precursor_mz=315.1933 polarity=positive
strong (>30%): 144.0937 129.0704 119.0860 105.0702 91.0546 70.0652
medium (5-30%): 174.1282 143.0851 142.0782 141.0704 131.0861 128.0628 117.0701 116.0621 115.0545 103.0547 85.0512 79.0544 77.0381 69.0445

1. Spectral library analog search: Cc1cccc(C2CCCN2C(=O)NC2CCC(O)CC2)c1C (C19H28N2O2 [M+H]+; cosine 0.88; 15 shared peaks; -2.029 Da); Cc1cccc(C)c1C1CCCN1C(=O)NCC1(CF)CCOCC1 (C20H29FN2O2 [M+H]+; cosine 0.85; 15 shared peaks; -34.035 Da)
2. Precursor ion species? [M+H]+
3. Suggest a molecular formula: C16H22N6O
4. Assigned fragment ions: 144.0937 C11H12+, 129.0704 C10H9+, 119.0860 C9H11+, 105.0702 C8H9+, 70.0652 C4H8N+
5. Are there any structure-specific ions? 91.0546 = benzyl/tropylium; 70.0652 = pyrrolinium (proline/pyrrolidine immonium)
6. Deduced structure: Cc1cccc(C)c1C1CCCN1C(=O)NCc1nnn(C)n1
7. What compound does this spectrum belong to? 2-(2,6-dimethylphenyl)-N-[(2-methyl-2H-1,2,3,4-tetrazol-5-yl)methyl]pyrrolidine-1-carboxamide
8. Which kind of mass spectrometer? Bruker timsTOF Pro 2
9. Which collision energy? 60 eV
10. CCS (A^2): 171.5
